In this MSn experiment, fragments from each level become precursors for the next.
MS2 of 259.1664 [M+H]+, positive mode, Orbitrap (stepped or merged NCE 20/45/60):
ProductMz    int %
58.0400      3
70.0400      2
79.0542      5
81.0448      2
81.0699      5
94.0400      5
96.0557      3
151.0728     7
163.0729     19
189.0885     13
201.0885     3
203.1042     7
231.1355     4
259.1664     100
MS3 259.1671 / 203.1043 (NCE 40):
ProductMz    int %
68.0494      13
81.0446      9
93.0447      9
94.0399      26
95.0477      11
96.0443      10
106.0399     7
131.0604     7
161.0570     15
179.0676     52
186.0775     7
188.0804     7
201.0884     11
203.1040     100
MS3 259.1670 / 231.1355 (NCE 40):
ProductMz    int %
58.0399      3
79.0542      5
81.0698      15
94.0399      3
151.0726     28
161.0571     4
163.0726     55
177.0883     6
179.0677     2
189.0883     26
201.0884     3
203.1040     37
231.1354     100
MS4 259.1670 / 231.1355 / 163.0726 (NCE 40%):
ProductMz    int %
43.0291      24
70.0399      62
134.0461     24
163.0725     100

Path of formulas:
C13H19N6+, minus C4H8 gives C9H11N6+
C13H19N6+, minus C2H4 gives C11H15N6+, minus C5H8 gives C6H7N6+
Molecular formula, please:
C13H18N6
Best-matching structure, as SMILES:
CCn1c(-c2ccn[nH]2)nnc1N1CC2CCC2C1
